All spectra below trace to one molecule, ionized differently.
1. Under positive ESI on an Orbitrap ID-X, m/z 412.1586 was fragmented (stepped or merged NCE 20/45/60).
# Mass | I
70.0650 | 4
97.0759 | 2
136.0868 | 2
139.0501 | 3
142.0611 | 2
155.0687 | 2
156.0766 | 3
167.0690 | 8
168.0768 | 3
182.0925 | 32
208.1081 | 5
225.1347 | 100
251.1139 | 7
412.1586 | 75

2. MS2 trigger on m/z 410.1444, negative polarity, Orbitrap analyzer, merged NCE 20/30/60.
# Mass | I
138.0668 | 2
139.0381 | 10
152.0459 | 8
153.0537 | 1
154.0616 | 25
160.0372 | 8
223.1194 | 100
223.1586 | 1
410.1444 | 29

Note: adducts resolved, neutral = 411.1513 from 412.1586 as [M+H]+, 411.1517 from 410.1444 as [M-H]-.
Q: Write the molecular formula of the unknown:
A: C18H20F3N5O3
Q: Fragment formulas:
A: from the [M-H]- precursor, 223.1194 C10H15N4O2-, 160.0372 C7H5F3N-, 154.0616 C6H8N3O2-, 152.0459 C6H6N3O2-
Q: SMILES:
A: COc1cc(N2CCN(C(=O)Nc3cccc(C(F)(F)F)c3)CC2)nc(OC)n1
